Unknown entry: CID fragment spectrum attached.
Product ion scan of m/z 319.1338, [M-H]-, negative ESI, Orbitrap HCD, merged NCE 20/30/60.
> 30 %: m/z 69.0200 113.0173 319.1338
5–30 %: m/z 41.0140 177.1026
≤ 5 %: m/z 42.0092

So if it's [M-H]-, the molecule itself is 319.1338 + 1.0073 = 320.1411 Da.
23 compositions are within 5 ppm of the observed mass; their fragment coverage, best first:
C11H18F2N6O3 +0.7 ppm, 100%
C12H22FN4O3P -0.9 ppm, 100%
C14H20N6OS -2.7 ppm, 100%
Equally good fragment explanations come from C14H20N6OS and C11H18F2N6O3. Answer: C14H20N6OS, with -2.7 ppm error and RDBE 8.
Assigned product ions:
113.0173 C4H5N2S-, loss of C10H14N4O
69.0200 CHN4-, loss of C13H18N2OS
Matched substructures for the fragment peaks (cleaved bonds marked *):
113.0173 *Nc1ncc(C)s1
69.0200 *n1cnnn1
The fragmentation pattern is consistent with C1CCCC(CC(=O)Nc2ncc(C)s2)(Cn2cnnn2)C1, formula C14H20N6OS.
